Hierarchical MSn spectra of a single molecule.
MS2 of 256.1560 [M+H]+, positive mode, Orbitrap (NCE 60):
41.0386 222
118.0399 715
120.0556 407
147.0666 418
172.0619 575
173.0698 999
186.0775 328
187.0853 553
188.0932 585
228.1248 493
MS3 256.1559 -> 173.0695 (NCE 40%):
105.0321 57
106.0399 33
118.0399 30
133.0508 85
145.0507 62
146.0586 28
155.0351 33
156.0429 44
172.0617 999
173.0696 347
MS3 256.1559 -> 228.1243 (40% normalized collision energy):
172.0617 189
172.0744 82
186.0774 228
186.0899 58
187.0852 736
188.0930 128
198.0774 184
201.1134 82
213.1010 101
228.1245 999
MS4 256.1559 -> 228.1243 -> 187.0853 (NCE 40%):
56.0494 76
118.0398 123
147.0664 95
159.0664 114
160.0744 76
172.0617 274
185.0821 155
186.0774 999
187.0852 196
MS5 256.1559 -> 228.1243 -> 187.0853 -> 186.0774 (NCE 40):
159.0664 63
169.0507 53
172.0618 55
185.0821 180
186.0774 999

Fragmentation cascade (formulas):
C14H18N5+ -(C6H11)-> C8H7N5+
C14H18N5+ -(C2H4)-> C12H14N5+ -(C3H5)-> C9H9N5+ -(H)-> C9H8N5+
formula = C14H17N5
smiles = Cc1nn(C)c2nc(NCC3CCC3)c(C#N)cc12
